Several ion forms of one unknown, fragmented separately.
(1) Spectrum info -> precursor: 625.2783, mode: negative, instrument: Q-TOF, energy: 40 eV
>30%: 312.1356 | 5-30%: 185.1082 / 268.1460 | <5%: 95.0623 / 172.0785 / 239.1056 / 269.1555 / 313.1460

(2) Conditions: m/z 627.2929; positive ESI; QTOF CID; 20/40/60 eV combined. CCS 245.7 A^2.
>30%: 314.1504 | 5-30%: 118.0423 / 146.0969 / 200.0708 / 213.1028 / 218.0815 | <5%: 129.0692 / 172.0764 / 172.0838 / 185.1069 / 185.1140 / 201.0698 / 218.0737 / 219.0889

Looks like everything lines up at 313.1428 from 625.2783 as [2M-H]-; 313.1428 from 627.2929 as [2M+H]+ neutral.
Formula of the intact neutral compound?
C17H19N3O3
Can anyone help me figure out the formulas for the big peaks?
from the [2M+H]+ precursor, 314.1504 C17H20N3O3+; 218.0815 C12H12NO3+; 213.1028 C13H13N2O+; 200.0708 C12H10NO2+; 146.0969 C10H12N+
Give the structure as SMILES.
Cc1cc(C)n(Cc2ccc(C(=O)NC3(C(=O)O)CC3)cc2)n1
